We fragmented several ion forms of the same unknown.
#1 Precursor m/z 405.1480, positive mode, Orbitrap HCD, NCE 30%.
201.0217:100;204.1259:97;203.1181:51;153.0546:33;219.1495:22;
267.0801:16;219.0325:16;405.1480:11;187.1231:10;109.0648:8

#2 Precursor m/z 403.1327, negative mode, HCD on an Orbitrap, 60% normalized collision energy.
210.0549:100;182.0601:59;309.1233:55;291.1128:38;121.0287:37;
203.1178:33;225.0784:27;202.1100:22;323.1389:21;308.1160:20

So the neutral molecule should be 404.1407 from 405.1480 as [M+H]+; 404.1400 from 403.1327 as [M-H]-.
formula: C20H24N2O5S
fragments: from the [M+H]+ precursor, 267.0801 C12H15N2O3S+; 204.1259 C12H16N2O+; 203.1181 C12H15N2O+; 201.0217 C8H9O4S+; 187.1231 C12H15N2+
smiles: COc1cc(OC)ccc1S(=O)(=O)Nc1ccc(C)c(N2CCCCC2=O)c1
